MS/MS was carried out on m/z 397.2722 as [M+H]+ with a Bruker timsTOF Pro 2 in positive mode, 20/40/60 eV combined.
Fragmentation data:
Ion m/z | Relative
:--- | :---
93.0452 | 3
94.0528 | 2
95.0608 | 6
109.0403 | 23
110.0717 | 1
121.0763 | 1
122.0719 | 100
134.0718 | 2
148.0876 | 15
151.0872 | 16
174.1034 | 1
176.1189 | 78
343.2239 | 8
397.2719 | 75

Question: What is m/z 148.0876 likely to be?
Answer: C8H10N3+
Question: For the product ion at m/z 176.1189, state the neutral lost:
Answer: C12H19N3O
Question: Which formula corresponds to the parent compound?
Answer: C22H32N6O
Question: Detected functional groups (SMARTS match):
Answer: amide, aniline nitrogen, piperidine, pyrazole
Question: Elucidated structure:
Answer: C1CC(N(CC2CC2)C(=O)c2cc(C)n(C(C)C)n2)CCN1c1ccc(C)nn1
